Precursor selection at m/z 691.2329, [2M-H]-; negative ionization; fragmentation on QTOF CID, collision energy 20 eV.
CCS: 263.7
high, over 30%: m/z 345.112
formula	C17H19ClN4O2
